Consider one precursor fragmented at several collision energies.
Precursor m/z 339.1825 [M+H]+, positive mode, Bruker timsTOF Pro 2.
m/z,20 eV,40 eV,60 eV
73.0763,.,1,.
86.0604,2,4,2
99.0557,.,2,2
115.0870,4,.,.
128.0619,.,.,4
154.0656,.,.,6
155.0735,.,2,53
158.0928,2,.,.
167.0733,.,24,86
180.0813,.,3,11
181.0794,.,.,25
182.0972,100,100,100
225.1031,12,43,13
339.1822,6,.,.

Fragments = 225.1031 C14H13N2O+, 182.0972 C13H12N+, 180.0813 C13H10N+, 167.0733 C12H9N+, 155.0735 C11H9N+
Formula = C19H22N4O2
Smiles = CC(NC(=O)N1CCNC(=O)CC1)c1ccc(-c2cccnc2)cc1
Name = 5-oxo-N-{1-[4-(pyridin-3-yl)phenyl]ethyl}-1,4-diazepane-1-carboxamide
